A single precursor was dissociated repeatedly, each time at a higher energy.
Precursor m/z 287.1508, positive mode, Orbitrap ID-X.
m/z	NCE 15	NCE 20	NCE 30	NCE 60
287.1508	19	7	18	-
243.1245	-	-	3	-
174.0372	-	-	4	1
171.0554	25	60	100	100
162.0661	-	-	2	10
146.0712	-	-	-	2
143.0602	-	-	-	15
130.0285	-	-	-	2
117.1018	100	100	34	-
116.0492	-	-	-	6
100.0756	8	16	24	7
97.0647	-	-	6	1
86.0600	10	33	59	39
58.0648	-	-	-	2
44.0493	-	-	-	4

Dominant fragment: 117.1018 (C5H13N2O+) at low energy, 171.0554 (C10H7N2O+) at high energy.
ADDUCT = [M+H]+
FRAGMENTS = 171.0554 C10H7N2O+; 143.0602 C9H7N2+; 117.1018 C5H13N2O+; 100.0756 C5H10NO+; 86.0600 C4H8NO+
FORMULA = C15H18N4O2
SMILES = CC(=O)NCCN(C)C(=O)c1ccccc1-c1ncc[nH]1
